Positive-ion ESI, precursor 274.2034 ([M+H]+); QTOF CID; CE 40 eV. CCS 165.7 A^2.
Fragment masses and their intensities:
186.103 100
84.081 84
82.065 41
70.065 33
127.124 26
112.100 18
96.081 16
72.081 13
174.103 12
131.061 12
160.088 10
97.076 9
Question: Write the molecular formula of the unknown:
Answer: C15H23N5
Question: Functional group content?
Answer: tertiary amine, aniline nitrogen, nitrile, pyridine, piperazine
Question: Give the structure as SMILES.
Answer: Cc1cc(C)c(C#N)c(NCC2CN(C)CCN2C)n1
